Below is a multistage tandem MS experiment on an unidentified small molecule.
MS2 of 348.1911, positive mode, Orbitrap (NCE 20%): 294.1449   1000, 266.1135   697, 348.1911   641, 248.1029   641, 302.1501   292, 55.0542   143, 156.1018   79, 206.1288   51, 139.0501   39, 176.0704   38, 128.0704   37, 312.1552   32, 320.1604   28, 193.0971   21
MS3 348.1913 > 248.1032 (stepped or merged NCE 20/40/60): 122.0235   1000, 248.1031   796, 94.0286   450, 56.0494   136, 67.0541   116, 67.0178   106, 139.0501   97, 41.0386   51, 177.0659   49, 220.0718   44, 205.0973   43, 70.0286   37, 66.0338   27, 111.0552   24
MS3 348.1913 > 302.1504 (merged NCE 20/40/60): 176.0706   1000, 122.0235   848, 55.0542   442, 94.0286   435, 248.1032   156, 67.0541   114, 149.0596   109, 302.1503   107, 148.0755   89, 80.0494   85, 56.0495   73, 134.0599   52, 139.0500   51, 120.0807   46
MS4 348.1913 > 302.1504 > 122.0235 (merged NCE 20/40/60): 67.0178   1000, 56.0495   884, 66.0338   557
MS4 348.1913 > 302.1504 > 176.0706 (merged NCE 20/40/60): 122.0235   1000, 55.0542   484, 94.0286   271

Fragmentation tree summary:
C18H26N3O4+ -(C6H12O)-> C12H14N3O3+
C18H26N3O4+ -(C2H6O)-> C16H20N3O3+ -(C10H16N2O)-> C6H4NO2+
C18H26N3O4+ -(C2H6O)-> C16H20N3O3+ -(C6H10N2O)-> C10H10NO2+
Question: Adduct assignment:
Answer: [M+H]+
Question: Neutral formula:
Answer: C18H25N3O4
Question: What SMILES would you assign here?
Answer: CCOC(=O)N1CCC(NC(=O)c2ccnc(OCC3CC3)c2)CC1
